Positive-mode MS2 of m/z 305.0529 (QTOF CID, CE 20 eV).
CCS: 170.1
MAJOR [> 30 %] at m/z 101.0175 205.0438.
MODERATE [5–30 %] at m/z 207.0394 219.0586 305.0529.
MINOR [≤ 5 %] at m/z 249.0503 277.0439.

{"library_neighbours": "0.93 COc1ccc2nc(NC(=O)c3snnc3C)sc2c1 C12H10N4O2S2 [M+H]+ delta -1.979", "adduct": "[M+H]+", "candidate_formulas": "C13H12N4OS2 (+1.2 ppm), C14H15Cl2FO2 (+7.6 ppm), C11H12O10 (+8.5 ppm), C12H11ClF2N2O3 (+9.9 ppm); 74 CHNOPSFCl formulas within 10 ppm", "formula": "C13H12N4OS2", "fragments": "205.0438 C10H9N2OS+; 101.0175 C3H5N2S+", "smiles": "Cc1cc(C)c2nc(NC(=O)c3snnc3C)sc2c1"}
